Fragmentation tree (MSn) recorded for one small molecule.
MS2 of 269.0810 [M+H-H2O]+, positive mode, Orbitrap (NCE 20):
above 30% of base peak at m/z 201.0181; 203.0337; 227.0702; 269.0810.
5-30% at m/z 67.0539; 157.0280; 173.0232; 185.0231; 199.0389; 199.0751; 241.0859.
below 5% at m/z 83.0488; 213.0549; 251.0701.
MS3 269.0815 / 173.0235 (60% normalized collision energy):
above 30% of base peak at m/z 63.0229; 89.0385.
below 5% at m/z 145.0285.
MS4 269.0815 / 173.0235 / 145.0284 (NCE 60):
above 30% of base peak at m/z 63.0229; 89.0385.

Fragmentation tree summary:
C16H13O4+, minus C6H8O gives C10H5O3+, minus CO gives C9H5O2+
Question: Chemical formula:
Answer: C16H14O5
Question: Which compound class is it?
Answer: Phenylpropanoids and polyketides > Coumarins and derivatives > Furanocoumarins
Question: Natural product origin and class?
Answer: Shikimates and Phenylpropanoids > Coumarins > Furocoumarins
Question: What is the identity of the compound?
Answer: Heraclenin
Question: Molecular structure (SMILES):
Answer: CC1(C)OC1COc1c2occc2cc2ccc(=O)oc12
